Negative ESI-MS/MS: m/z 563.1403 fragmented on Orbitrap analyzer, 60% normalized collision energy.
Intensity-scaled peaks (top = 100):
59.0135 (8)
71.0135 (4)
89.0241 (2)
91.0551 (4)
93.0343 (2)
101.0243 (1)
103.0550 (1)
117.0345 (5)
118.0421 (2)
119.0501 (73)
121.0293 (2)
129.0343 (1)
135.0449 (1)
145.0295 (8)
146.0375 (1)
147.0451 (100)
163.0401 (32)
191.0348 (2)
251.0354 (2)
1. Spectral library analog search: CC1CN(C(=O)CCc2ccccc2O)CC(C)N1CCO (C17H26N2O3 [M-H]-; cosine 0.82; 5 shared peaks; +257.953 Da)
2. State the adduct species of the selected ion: [M+HCOO]-
3. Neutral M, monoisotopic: 518.1424
4. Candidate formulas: C25H26O12 (-0.6 ppm), C17H35ClF3N2O4PS2 (+0.9 ppm), C27H21ClF2N6O (-2.4 ppm), C19H30ClF3N4O3S2 (+4.1 ppm); 277 CHNOPSFCl formulas within 5 ppm
5. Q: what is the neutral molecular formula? C25H26O12
6. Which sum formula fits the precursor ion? C26H27O14-
7. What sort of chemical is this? Phenylpropanoids and polyketides > Cinnamic acids and derivatives
8. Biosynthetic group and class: Terpenoids > Monoterpenoids
9. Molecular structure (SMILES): O=C(C=Cc1ccc(O)cc1)OCC1=CC2OC(=O)C3=COC(OC4OC(CO)C(O)C(O)C4O)C1C32
10. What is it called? 10-O-Coumaroyl-10-O-deacetylasperuloside
